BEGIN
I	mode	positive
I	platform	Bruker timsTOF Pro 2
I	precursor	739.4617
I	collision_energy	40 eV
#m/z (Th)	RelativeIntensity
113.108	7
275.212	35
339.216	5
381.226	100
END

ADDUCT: [2M+Na]+
FORMULA: C20H30N4O2
SMILES: Cc1nc(CN2CCCN(C(=O)C3C4CC5CC(C4)CC3C5)CC2)no1
